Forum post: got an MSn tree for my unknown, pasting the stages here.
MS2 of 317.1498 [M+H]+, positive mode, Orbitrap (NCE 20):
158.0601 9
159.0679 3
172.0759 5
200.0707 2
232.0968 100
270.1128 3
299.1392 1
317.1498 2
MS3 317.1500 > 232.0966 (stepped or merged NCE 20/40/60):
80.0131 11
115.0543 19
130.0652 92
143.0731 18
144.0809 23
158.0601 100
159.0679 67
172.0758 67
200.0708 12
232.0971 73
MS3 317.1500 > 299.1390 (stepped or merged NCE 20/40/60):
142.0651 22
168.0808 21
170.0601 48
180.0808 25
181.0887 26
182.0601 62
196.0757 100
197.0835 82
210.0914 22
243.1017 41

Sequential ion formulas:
C17H21N2O4+ -(C4H7NO)-> C13H14NO3+
C17H21N2O4+ -(H2O)-> C17H19N2O3+
- what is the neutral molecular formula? C17H20N2O4
- Which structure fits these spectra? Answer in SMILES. CC(CN)C(=O)Nc1ccc(OCC(=O)OC)c2ccccc12
